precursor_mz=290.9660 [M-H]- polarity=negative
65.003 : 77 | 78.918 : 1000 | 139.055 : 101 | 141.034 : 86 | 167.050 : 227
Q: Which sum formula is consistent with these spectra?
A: C13H9BrO3
Q: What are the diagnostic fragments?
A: 78.918 = bromide
Q: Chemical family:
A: Benzenoids > Benzene and substituted derivatives > Biphenyls and derivatives
Q: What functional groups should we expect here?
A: carboxylic acid, phenol, benzene ring, aryl bromide
Q: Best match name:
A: 3-Bromo-5-phenylsalicylic acid
Q: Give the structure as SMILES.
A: O=C(O)c1cc(-c2ccccc2)cc(Br)c1O
Q: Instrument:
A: Orbitrap ID-X
Q: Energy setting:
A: 60% (normalized)
